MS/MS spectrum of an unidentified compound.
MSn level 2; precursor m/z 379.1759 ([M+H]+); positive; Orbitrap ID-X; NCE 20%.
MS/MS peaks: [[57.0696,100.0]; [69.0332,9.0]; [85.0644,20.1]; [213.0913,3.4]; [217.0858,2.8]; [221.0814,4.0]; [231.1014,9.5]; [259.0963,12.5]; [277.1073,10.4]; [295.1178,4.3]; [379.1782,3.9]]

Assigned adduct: [M+H]+. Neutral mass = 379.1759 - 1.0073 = 378.1686 Da.
Candidates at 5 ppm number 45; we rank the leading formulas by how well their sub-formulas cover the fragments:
C21H22N4O3 -1.5 ppm, 100%
C20H26O7 +2.0 ppm, 100%
C13H26N6O5S +0.2 ppm, 98%
C18H28F2O4S +2.6 ppm, 96%
Result: C20H26O7 (+2.0 ppm, RDBE 8). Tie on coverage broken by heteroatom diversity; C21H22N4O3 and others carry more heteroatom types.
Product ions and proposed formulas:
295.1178 C15H19O6+, loss of C5H8O
277.1073 C15H17O5+, loss of C5H10O2
259.0963 C15H15O4+, loss of C5H12O3
231.1014 C14H15O3+, loss of C6H12O4
85.0644 C5H9O+, loss of C15H18O6
69.0332 C4H5O+, loss of C16H22O6
57.0696 C4H9+, loss of C16H18O7; butyl cation
Interpreted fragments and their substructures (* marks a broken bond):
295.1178 *OC1C2OC(=O)C(=C)C2CC(=O)C(C)C1(O)C(=O)C=CC
277.1073 *C1C2OC(=O)C(=C)C2CC(=O)C(C)C1(O)C(=O)C=CC
259.0963 *C1C2OC(=O)C(=C)C2CC(=O)C(C)C1(*)C(=O)C=CC
85.0644 *C(=O)C(C)CC
What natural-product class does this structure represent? Terpenoids > Sesquiterpenoids > Germacrane sesquiterpenoids
Has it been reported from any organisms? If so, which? Ratibida columnifera
The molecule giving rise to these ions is C=C1C(=O)OC2C1CC(=O)C(C)C(O)(C(=O)C=CC)C2OC(=O)C(C)CC (C20H26O7).
